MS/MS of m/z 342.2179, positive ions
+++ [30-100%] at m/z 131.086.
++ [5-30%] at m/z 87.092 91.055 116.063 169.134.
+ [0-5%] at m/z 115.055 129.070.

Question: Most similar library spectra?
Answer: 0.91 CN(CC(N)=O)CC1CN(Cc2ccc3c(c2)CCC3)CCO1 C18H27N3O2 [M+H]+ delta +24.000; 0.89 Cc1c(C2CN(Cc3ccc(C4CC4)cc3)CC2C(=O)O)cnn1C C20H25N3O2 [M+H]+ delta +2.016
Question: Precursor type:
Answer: [M+H]+
Question: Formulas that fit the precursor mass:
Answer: C20H27N3O2 (+0.9 ppm), C13H27N9S (-1.1 ppm), C13H24FN9O (+5.4 ppm); 28 CHNOPSFCl formulas within 10 ppm
Question: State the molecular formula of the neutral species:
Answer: C20H27N3O2
Question: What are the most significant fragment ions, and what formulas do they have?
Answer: 169.134 C9H17N2O+; 131.086 C10H11+; 116.063 C9H8+; 91.055 C7H7+; 87.092 C4H11N2+
Question: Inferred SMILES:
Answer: O=C(NCc1ccc2c(c1)CCC2)N1CCN(C(=O)C2CCC2)CC1
Question: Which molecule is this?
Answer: 4-cyclobutanecarbonyl-N-[(2,3-dihydro-1H-inden-5-yl)methyl]piperazine-1-carboxamide
Question: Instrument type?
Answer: Bruker timsTOF Pro 2
Question: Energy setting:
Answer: 20/40/60 eV combined
Question: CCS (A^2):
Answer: 185.8
